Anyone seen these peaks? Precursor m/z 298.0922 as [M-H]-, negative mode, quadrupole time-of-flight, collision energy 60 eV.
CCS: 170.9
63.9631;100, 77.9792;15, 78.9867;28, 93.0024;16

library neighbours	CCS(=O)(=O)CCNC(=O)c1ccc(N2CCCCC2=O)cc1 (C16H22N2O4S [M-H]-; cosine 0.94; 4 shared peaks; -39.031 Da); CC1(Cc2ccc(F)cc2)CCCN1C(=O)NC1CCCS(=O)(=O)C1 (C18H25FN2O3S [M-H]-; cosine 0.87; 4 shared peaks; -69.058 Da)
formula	C14H18FNO3S
rdbe	6
groups	amide, sulfone, benzene ring, aryl fluoride
smiles	O=C(CCc1cccc(F)c1)NC1CCCS(=O)(=O)C1
